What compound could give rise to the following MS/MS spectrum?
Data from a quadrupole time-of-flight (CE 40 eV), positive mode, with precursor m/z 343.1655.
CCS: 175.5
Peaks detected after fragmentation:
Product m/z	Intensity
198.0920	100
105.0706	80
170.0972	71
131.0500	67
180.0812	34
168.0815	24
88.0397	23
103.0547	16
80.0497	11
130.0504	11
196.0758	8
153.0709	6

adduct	[M+H]+
neutral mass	342.1580
precursor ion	C19H23N2O4+
fragments	198.0920 C13H12NO+, 180.0812 C13H10N+, 170.0972 C12H12N+, 168.0815 C12H10N+, 105.0706 C8H9+, 103.0547 C8H7+, 88.0397 C3H6NO2+, 80.0497 C5H6N+
formula	C19H22N2O4
rdbe	10
groups	carboxylic acid; amide; benzene ring; morpholine
smiles	O=C(O)CC1CN(C(=O)c2cccn2CCc2ccccc2)CCO1
